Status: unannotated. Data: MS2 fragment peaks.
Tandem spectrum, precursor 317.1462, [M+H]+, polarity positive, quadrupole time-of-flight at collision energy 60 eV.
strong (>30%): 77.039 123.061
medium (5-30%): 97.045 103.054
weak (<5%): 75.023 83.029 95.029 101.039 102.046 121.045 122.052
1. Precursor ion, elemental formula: C18H19F2N2O+
2. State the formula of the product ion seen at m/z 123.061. C8H8F+
3. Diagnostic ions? 77.039 = phenyl
4. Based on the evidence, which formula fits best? C18H18F2N2O
5. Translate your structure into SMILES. Cc1cc(CNC2CCN(c3ccccc3F)C2=O)ccc1F
